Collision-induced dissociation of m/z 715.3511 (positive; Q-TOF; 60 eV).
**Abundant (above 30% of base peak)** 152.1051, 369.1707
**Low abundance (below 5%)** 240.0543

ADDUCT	[2M+Na]+
NEUTRAL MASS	346.1805
PRECURSOR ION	C36H46F2N8NaO4+
FORMULA	C18H23FN4O2
GROUPS	alcohol, urea, benzene ring, pyrrolidine, pyrazole, aryl fluoride
NAME	(2S)-N-[5-(4-fluorophenyl)-1-methyl-1H-pyrazol-3-yl]-2-(hydroxymethyl)-4,4-dimethylpyrrolidine-1-carboxamide
SMILES	Cn1nc(NC(=O)N2CC(C)(C)CC2CO)cc1-c1ccc(F)cc1
